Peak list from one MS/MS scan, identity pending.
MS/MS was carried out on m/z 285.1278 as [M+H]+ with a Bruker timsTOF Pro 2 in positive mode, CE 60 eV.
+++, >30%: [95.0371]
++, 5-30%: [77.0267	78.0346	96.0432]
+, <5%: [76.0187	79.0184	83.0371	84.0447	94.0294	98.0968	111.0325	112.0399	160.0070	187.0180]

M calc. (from [M+H]+): 285.1278 - 1.0073 = 284.1205 Da
Formula: C13H20N2O3S, +3.7 ppm, RDBE 5 (one of 31 candidates at 10 ppm).
Fragment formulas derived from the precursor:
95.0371 C5H5NO+, loss of C8H16NO2S
78.0346 C5H4N+, loss of C8H17NO3S
77.0267 C5H3N+, loss of C8H18NO3S
76.0187 C5H2N+, loss of C8H19NO3S
Explained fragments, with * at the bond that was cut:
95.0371 *Oc1ccc(*)cn1
78.0346 *c1ccc(*)nc1
77.0267 *c1ccc(*)nc1
76.0187 *c1ccc(*)nc1
Output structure C=C(C)CN(CC)S(=O)(=O)c1ccc(OCC)nc1, formula C13H20N2O3S.
